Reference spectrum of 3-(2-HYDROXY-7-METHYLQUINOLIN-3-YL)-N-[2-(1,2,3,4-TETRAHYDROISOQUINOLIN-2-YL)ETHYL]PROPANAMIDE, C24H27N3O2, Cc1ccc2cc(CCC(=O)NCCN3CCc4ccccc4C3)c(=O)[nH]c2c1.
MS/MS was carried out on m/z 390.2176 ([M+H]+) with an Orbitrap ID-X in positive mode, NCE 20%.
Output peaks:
101.107 | 3.6 C5H13N2+
177.139 | 7.6 C11H17N2+
214.086 | 6.4 C13H12NO2+
257.128 | 37.9 C15H17N2O2+
290.075 | 8.7
390.218 | 100.0 C24H28N3O2+
